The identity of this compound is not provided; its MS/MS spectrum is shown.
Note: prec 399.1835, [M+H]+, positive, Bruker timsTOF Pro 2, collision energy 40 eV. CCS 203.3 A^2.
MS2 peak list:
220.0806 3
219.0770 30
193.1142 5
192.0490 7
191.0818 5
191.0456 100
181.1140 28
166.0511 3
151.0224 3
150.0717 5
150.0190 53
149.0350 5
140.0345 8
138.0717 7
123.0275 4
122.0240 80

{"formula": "C21H23FN4O3", "name": "6-[(1-{[4-(4-fluorophenyl)piperazin-1-yl]methyl}cyclopropyl)carbamoyl]pyridine-3-carboxylic acid", "smiles": "O=C(O)c1ccc(C(=O)NC2(CN3CCN(c4ccc(F)cc4)CC3)CC2)nc1"}
